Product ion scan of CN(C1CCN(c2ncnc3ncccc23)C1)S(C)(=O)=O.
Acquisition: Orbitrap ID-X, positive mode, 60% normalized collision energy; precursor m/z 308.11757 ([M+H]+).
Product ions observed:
strong (>30%): 70.06485 159.06627 160.07413 173.08212
medium (5-30%): 42.03371 84.08046 131.04755 159.07930 170.07126 171.06641 174.08987 185.08223 214.10872 228.12457
weak (<5%): 104.03663 132.05542 158.07101 186.10290 187.09761 199.09764
